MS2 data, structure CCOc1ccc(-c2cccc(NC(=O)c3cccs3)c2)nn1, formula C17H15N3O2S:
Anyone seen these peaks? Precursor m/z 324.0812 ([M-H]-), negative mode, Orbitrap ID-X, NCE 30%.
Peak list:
| m/z | rel. int. | ion |
|---|---|---|
| 41.9981 | 6 | CNO- |
| 82.9956 | 100 | C4H3S- |
| 197.0475 | 3 |  |
| 212.0459 | 17 | C11H6N3O2- |
| 212.0708 | 3 |  |
| 214.0980 | 6 | C12H12N3O- |
| 240.0773 | 24 | C13H10N3O2- |
| 324.0807 | 21 | C17H14N3O2S- |
